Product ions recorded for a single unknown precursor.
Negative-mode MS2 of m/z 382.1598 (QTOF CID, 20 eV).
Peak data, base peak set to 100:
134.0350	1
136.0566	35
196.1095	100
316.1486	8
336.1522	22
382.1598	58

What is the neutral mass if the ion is [M+HCOO]-? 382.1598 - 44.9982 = 337.1616 Da.
Elemental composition C17H21F2N3O2 (+4.2 ppm, RDBE 8), picked from 37 formulas within 10 ppm.
Main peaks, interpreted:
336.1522 C17H20F2N3O2-, loss of formic acid from the adduct (CH2O2)
196.1095 C9H14N3O2-, loss of C9H8F2O2
136.0566 C8H7FN-, loss of C10H15FN2O4
Formula C17H21F2N3O2 - structure O=C(NCCc1ccc(F)cc1F)NCC1CC(=O)N(C2CC2)C1.
